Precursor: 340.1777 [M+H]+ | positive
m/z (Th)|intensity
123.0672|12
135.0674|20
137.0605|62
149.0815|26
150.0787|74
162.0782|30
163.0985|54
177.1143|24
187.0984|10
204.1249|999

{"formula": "C18H21N5O2", "rdbe": "11", "name": "8-methoxy-2,2-dimethyl-4-{1-methyl-1H-pyrazolo[3,4-d]pyrimidin-4-yl}-2,3,4,5-tetrahydro-1,4-benzoxazepine", "smiles": "COc1ccc2c(c1)OC(C)(C)CN(c1ncnc3c1cnn3C)C2", "instrument": "Bruker timsTOF Pro 2", "collision_energy": "40 eV", "ccs": "180.2"}
